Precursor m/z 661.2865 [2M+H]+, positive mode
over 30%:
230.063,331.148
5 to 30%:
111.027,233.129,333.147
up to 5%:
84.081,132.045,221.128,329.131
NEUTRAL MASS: 330.1402
FORMULA: C18H22N2O2S
PRECURSOR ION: C36H45N4O4S2+
FRAGMENTS: 331.148 C18H23N2O2S+, 233.129 C13H17N2O2+, 230.063 C13H12NOS+, 132.045 C8H6NO+, 111.027 C6H7S+
DIAGNOSTIC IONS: 84.081 = tetrahydropyridinium (piperidine type)
RDBE: 9
GROUPS: amide, alcohol, aniline nitrogen, benzene ring, piperidine, thiophene
NAME: 1-(3-{[(5-methylthiophen-2-yl)methyl]amino}benzoyl)piperidin-3-ol
SMILES: Cc1ccc(CNc2cccc(C(=O)N3CCCC(O)C3)c2)s1
INSTRUMENT: Bruker timsTOF Pro 2
COLLISION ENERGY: stepped 20/40/60 eV
CCS: 249.2
